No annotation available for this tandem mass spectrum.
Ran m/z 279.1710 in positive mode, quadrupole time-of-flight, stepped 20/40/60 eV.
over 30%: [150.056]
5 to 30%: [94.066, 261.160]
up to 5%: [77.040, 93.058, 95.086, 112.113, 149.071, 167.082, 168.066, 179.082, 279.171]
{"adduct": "[M+H]+", "precursor_ion": "C15H23N2O3+", "fragments": "261.160 C15H21N2O2+; 150.056 C8H8NO2+; 94.066 C6H8N+", "formula": "C15H22N2O3", "smiles": "C1CCCC1C(O)CNC(=O)c1c(C)cc(C)[nH]c1=O"}
